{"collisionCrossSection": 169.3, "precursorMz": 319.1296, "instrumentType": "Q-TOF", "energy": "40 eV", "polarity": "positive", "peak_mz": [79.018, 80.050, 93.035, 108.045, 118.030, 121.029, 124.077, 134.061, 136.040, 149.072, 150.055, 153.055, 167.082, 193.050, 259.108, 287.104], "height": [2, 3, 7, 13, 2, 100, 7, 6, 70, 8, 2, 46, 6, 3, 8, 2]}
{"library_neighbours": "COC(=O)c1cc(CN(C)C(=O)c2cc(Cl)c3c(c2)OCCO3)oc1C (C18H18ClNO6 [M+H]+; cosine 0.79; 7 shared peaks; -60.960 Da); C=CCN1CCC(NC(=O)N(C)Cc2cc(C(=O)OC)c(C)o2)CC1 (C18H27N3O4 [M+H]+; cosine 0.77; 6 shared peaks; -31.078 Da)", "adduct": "[M+H]+", "candidate_formulas": "C9H18N8O3S (+0.2 ppm), C7H20F2N8S2 (+0.9 ppm), C16H18N2O5 (+2.4 ppm), C13H25ClF2O2S (-2.7 ppm), C10H23ClN2O7 (+9.3 ppm); 55 CHNOPSFCl formulas within 10 ppm", "formula": "C16H18N2O5", "smiles": "COC(=O)c1cc(CN(C)C(=O)c2ccc(O)nc2C)oc1C"}
